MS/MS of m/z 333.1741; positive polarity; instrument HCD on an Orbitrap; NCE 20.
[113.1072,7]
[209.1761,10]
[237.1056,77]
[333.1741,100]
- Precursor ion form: [M+H]+
- Provide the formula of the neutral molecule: C17H24N4OS
- Precursor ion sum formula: C17H25N4OS+
- Assigned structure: C1CN(C(=O)Cc2cccs2)CCN1CCn1nc(C)cc1C
